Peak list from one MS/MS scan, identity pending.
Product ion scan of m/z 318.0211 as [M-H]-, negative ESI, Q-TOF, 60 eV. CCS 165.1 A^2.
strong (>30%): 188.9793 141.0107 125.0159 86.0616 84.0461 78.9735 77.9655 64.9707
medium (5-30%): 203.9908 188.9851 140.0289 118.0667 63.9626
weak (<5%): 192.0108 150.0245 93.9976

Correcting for [M-H]-, the parent compound comes out at 318.0211 + 1.0073 = 319.0284 Da.
Formula: C12H14ClNO5S, +0.8 ppm, RDBE 6 (one of 82 candidates at 10 ppm).
Consistent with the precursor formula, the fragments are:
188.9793 C7H6ClO2S-, loss of C5H7NO3
125.0159 C7H6Cl-, loss of C5H7NO5S
84.0461 C4H6NO-, loss of C8H7ClO4S
78.9735 HNO2S-, loss of C12H12ClO3
64.9707 HO2S-, loss of C12H12ClNO3
Each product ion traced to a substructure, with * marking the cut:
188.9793 *c1cc(Cl)c(C)c(S(*)(=O)=O)c1
125.0159 *c1cc(*)c(C)c(Cl)c1
84.0461 *N1CCC1CO
These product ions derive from Cc1c(Cl)cc(C(=O)O)cc1S(=O)(=O)N1CCC1CO, molecular formula C12H14ClNO5S.
This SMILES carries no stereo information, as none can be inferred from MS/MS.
